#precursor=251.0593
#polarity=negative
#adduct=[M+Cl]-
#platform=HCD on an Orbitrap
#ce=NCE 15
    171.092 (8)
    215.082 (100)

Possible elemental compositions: C12H12N2O2 (+0.1 ppm), C9H16ClF3 (+2.9 ppm), C7H13ClN6 (+4.1 ppm), C7H15F3N2S (-4.2 ppm)
Neutral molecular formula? C12H12N2O2
What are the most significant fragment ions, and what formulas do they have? 215.082 C12H11N2O2-; 171.092 C11H11N2-
Write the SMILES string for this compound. Cc1cccc(-c2nc(C(=O)O)c(C)[nH]2)c1
